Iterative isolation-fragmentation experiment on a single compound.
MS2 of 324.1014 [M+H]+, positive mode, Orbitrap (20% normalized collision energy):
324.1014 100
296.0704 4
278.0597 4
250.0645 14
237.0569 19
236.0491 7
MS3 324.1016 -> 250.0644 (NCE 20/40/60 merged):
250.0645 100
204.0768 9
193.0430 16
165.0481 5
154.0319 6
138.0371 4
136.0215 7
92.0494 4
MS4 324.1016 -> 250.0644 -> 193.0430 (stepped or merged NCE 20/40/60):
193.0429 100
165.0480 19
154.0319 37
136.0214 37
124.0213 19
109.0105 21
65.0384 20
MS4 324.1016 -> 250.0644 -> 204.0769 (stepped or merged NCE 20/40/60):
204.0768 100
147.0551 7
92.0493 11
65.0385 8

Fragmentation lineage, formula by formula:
C14H18N3O4S+ -(C3H6O2)-> C11H12N3O2S+ -(C2H3NO)-> C9H9N2OS+
C14H18N3O4S+ -(C3H6O2)-> C11H12N3O2S+ -(CH2S)-> C10H10N3O2+
{"formula": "C14H17N3O4S", "smiles": "Cc1cnc2c(c1SCC(=O)OCC)c(=O)n(C)c(=O)n2C"}
